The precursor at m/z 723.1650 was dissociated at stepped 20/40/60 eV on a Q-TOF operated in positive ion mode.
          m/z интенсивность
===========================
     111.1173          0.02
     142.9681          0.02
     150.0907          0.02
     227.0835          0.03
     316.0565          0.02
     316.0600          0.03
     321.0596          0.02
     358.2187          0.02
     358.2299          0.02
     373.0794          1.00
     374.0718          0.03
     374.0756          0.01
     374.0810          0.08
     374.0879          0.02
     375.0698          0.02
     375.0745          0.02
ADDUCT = [2M+Na]+
FORMULA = C15H18N4O2S2
SMILES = N1(C(=O)NC)CCN(C(=O)Cc2csc(-c3ccsc3)n2)CC1
NAME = N-methyl-4-{2-[2-(thiophen-3-yl)-1,3-thiazol-4-yl]acetyl}piperazine-1-carboxamide
